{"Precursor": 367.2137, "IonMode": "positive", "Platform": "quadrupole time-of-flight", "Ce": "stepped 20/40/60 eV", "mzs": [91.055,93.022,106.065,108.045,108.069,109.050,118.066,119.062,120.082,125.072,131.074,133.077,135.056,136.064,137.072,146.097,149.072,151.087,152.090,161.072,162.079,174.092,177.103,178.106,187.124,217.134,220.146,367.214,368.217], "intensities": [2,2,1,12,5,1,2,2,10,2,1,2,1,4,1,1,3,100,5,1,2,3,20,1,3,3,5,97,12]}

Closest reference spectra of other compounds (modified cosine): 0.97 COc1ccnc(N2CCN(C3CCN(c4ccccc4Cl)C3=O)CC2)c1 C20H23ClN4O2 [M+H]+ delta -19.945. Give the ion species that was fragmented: [M+H]+. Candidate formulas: C13H28ClFN8O (+1.5 ppm), C21H26N4O2 (+2.3 ppm), C13H30N6O4S (+4.1 ppm), C18H30N4O2S (-6.9 ppm); 40 CHNOPSFCl formulas within 10 ppm. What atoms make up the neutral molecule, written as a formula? C21H26N4O2. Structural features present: lactam, methoxy, tertiary amine, benzene ring, pyridine, piperazine. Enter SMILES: COc1ccnc(N2CCN(C3CCN(c4ccc(C)cc4)C3=O)CC2)c1.
